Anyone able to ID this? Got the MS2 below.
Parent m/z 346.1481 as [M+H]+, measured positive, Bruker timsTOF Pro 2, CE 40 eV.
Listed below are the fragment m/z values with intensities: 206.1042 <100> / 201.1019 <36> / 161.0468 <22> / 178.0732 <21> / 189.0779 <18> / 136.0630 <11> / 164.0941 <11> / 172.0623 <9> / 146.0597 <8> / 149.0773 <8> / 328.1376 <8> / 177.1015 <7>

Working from [M+H]+: M = 346.1481 - 1.0073 = 345.1408 Da.
10 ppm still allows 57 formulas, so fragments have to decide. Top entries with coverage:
C14H18F3N5O2 -1.3 ppm, 97%
C17H17F2N5O +2.0 ppm, 100%
C10H20N9O3P -5.4 ppm, 94%
Most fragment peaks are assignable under C17H17F2N5O, so it is kept (+2.0 ppm, RDBE 11).
Here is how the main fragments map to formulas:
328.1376 C17H16F2N5+, loss of water (H2O)
206.1042 C9H12N5O+, loss of C8H6F2
189.0779 C9H9N4O+, loss of C8H9F2N
178.0732 C7H8N5O+, loss of C10H10F2
172.0623 C8H6N5+, loss of C9H12F2O
161.0468 C7H5N4O+, loss of C10H13F2N
Substructures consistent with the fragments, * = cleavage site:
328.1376 *C1CC(c2ccc(F)c(F)c2)N(c2ncnc3c2ncn3CC)C1
206.1042 *C(O)CN(*)c1ncnc2c1ncn2CC
172.0623 *CN(*)c1ncnc2c1ncn2CC
So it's CCn1cnc2c(N3CC(O)CC3c3ccc(F)c(F)c3)ncnc21, which fits C17H17F2N5O.
